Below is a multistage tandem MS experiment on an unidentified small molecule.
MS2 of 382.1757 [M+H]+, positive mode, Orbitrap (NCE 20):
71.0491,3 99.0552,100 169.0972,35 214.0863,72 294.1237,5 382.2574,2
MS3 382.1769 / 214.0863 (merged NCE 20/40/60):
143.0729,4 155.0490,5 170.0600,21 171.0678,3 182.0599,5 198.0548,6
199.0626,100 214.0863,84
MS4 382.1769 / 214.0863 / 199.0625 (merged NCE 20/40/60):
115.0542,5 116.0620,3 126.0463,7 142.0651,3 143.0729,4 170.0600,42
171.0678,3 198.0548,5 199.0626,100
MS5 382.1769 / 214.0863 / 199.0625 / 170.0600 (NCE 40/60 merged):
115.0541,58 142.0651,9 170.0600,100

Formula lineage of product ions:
C21H24N3O4+, minus C8H12N2O2 gives C13H12NO2+, minus CH3 gives C12H9NO2+, minus CHO gives C11H8NO+
Which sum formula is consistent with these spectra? C21H23N3O4. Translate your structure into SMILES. O=C(NN=C(C)CC(=O)Nc1cc2oc3ccccc3c2cc1OC)C(C)C.
